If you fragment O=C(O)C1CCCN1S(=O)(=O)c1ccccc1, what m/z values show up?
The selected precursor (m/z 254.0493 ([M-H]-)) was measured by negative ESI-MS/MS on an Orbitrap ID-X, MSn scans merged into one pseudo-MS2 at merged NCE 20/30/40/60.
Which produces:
141.001	100 C6H5O2S-
63.962	91 O2S-
93.034	25
254.049	11 C11H12NO4S-
65.039	2 C5H5-
